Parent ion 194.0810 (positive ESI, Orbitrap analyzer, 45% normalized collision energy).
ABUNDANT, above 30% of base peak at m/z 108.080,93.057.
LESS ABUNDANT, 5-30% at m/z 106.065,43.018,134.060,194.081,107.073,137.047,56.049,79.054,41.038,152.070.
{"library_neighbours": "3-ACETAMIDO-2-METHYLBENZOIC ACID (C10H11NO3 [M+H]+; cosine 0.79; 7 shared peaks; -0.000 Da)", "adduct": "[M+H]+", "candidate_formulas": "C8H13F2NS (+0.2 ppm), C10H11NO3 (-0.9 ppm), C5H12ClN5O (+3.6 ppm)", "formula": "C10H11NO3", "fragments": "108.080 C7H10N+; 106.065 C7H8N+; 93.057 C6H7N+", "smiles": "CC(=O)N(C)c1ccc(C(=O)O)cc1"}
